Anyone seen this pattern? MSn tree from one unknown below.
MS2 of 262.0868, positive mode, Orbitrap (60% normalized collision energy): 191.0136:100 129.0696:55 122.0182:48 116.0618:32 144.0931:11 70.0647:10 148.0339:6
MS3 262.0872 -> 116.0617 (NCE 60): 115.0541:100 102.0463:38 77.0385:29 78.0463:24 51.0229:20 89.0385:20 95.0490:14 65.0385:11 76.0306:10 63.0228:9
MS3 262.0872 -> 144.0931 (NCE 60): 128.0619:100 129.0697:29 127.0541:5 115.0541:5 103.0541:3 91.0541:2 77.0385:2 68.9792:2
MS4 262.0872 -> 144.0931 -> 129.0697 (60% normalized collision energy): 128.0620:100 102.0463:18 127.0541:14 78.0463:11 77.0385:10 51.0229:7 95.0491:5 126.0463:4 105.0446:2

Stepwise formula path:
C12H15F3NS+ -(C3H7F3NS)-> C9H8+
C12H15F3NS+ -(CH3F3NS)-> C11H12+ -(CH3)-> C10H9+
{"adduct": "[M+H]+", "formula": "C12H14F3NS", "smiles": "FC(F)(F)Sc1ccc(C2CCCNC2)cc1"}
